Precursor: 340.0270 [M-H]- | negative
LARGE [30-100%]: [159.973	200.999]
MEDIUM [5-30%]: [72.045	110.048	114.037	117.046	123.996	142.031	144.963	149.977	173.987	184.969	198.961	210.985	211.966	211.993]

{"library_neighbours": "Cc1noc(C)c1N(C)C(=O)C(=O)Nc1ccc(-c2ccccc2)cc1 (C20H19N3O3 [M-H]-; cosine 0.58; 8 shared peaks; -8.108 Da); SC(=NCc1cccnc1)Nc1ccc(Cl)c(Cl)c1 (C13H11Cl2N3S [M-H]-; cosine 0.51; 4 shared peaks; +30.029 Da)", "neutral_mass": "341.0334", "formula": "C14H13Cl2N3O3", "fragments": "200.999 C8H7Cl2N2-; 198.961 C8H3Cl2NO-; 184.969 C7H3Cl2N2-; 159.973 C6H4Cl2N-; 149.977 C7HClNO-; 144.963 C6H3Cl2-; 123.996 C6H3ClN-", "smiles": "Cc1noc(C)c1N(C)C(=O)C(=O)Nc1ccc(Cl)c(Cl)c1", "name": "N'-(3,4-dichlorophenyl)-N-(3,5-dimethyl-1,2-oxazol-4-yl)-N-methylethanediamide", "instrument": "Bruker timsTOF Pro 2", "collision_energy": "60 eV", "ccs": "174.9"}
